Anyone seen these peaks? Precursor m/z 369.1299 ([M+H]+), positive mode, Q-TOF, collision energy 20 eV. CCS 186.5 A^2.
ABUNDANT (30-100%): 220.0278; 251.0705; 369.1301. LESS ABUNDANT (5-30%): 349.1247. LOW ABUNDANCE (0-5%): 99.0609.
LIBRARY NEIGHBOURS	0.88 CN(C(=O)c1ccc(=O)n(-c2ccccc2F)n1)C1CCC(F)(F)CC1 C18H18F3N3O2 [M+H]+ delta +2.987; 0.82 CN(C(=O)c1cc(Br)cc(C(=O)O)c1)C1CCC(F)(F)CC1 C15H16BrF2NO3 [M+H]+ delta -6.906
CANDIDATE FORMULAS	C11H23F3N2O6S (-0.7 ppm), C17H19ClF2N4O (+2.9 ppm), C12H24F3O7P (+3.9 ppm), C14H25ClF4O2S (+7.1 ppm); 111 CHNOPSFCl formulas within 10 ppm
FORMULA	C17H19ClF2N4O
NEUTRAL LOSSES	FH (hydrogen fluoride) to 349.1247
SMILES	Cc1nn(-c2cccc(Cl)c2)nc1C(=O)N(C)C1CCC(F)(F)CC1
